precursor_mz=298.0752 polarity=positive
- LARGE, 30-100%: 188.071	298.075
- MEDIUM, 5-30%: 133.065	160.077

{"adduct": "[M+H]+", "formula": "C13H15NO5S", "smiles": "COc1ccc(-c2nc(CS(=O)(=O)CCO)co2)cc1", "instrument": "Bruker timsTOF Pro 2", "collision_energy": "20 eV", "ccs": "165.4"}
